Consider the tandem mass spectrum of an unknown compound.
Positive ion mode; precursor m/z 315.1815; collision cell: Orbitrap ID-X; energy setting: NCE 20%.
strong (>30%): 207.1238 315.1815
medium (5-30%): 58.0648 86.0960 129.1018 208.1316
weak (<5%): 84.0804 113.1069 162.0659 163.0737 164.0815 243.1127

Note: [M+H]+ assumed; M = 315.1815 - 1.0073 = 314.1742 Da.
Within 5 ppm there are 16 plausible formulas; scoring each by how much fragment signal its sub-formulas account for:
C17H22N4O2 -0.2 ppm, 100%
C8H24FN8O2P -0.5 ppm, 95%
C14H23FN4O3 -3.8 ppm, 96%
C10H19FN10O +4.7 ppm, 98%
Most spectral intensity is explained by C17H22N4O2; it sits at -0.2 ppm with RDBE 9.
Fragment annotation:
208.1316 C10H16N4O+, loss of C7H7O
207.1238 C10H15N4O+, loss of C7H8O
86.0960 C5H12N+, loss of C12H11N3O2
84.0804 C5H10N+, loss of C12H13N3O2
58.0648 C3H8N+, loss of C14H15N3O2; dimethyliminium
Cleavage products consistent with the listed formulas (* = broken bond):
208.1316 *Cc1nc(C#N)c(NCCCN(C)C)o1
207.1238 *Cc1nc(C#N)c(NCCCN(C)C)o1
86.0960 *CCCN(C)C
84.0804 *CCCN(C)C
Best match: 5-{[3-(dimethylamino)propyl]amino}-2-[(4-methylphenoxy)methyl]-1,3-oxazole-4-carbonitrile (C17H22N4O2), SMILES Cc1ccc(OCc2nc(C#N)c(NCCCN(C)C)o2)cc1
